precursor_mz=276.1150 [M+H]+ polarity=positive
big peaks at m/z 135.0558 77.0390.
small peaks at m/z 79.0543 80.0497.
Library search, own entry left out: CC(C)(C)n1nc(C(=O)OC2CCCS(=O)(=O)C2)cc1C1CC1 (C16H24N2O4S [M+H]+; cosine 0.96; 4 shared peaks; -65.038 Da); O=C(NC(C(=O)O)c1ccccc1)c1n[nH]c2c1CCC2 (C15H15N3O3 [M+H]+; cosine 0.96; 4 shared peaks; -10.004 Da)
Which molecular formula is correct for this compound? C14H14FN3O2
Formula, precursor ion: C14H15FN3O2+
Precursor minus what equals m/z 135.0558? C7H8FNO
Are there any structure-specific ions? 77.0390 = phenyl
Which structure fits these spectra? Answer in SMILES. COc1cc(F)ccc1NC(=O)c1cc(C2CC2)[nH]n1
Instrument: Bruker timsTOF Pro 2
CE: 40 eV
Collision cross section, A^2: 161.8
